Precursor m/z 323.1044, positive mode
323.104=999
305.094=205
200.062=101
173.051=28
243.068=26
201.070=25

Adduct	[M+H]+
Formula	C16H11FN6O
Fragments	305.094 C16H10FN6+; 200.062 C11H7FN3+
Smiles	O=C(NNc1nc2cc(F)ccc2n2cccc12)c1cnccn1
Instrument	Orbitrap ID-X
Collision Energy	NCE 20%
